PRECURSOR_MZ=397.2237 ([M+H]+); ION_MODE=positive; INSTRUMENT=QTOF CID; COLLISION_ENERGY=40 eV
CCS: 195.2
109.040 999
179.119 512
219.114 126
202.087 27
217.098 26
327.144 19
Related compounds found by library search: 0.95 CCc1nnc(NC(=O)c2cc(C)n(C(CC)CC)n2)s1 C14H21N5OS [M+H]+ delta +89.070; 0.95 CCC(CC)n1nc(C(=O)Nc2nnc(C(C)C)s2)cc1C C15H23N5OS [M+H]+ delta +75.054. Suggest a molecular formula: C22H28N4O3. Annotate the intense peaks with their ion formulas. 219.114 C12H15N2O2+, 179.119 C10H15N2O+, 109.040 C5H5N2O+. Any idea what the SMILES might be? CCC(CC)n1nc(C(=O)N2CCc3c(cccc3N3CCOC3=O)C2)cc1C.
